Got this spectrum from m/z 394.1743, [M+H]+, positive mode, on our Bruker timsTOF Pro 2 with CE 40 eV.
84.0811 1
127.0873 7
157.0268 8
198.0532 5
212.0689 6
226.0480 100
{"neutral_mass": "393.1664", "candidate_formulas": "C20H22F3N3O2 (+1.6 ppm), C13H29ClFN3O7 (-2.0 ppm), C14H27N5O6S (-3.0 ppm), C12H30ClFN5O4P (-9.6 ppm); 99 CHNOPSFCl formulas within 10 ppm", "formula": "C20H22F3N3O2", "fragments": "226.0480 C11H7F3NO+, 198.0532 C10H7F3N+, 127.0873 C6H11N2O+", "smiles": "Cn1c(C(=O)N2CCC(NC(=O)C3CC3)CC2)cc2cc(C(F)(F)F)ccc21", "name": "N-{1-[1-methyl-5-(trifluoromethyl)-1H-indole-2-carbonyl]piperidin-4-yl}cyclopropanecarboxamide"}
